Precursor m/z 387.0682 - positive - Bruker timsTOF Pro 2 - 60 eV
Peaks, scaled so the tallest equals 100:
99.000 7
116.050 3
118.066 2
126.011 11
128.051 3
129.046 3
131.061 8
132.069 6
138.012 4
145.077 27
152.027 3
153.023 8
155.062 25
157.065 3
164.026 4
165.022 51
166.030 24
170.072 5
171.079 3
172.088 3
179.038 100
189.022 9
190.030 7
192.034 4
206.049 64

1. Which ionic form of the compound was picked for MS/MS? [M+H]+
2. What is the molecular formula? C18H15ClN4O2S
3. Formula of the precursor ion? C18H16ClN4O2S+
4. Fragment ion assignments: 206.049 C10H9ClN3+, 189.022 C10H6ClN2+, 172.088 C10H10N3+, 170.072 C10H8N3+
5. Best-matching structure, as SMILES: Cc1cc(NS(=O)(=O)c2cccc(CC#N)c2)n(-c2cccc(Cl)c2)n1
